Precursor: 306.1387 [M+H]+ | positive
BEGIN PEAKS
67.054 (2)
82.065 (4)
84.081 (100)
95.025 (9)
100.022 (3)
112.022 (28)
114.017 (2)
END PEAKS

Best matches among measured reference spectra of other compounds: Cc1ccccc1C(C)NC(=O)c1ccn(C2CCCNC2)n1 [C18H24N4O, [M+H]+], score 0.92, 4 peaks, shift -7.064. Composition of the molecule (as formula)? C14H19N5OS. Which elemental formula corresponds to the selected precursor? C14H20N5OS+. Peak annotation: 112.022 C5H6NS+; 100.022 C4H6NS+; 95.025 C4H3N2O+; 84.081 C5H10N+; 82.065 C5H8N+. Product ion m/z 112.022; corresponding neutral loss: C9H14N4O. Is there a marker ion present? 84.081 = tetrahydropyridinium (piperidine type). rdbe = 8. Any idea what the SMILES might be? n1ccsc1CCNC(=O)c1ccn(C2CCCNC2)n1. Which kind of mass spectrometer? Bruker timsTOF Pro 2. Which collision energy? 60 eV. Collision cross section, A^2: 177.0.
